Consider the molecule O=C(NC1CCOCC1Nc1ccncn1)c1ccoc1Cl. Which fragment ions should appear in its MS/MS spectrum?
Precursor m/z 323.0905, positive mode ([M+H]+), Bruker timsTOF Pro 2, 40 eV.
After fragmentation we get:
abundant (above 30% of base peak): 178.098 128.974 108.056 96.056 83.049 | less abundant (5-30%): 323.091 269.104 160.088 150.067 148.088 122.071
Collision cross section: 173.9
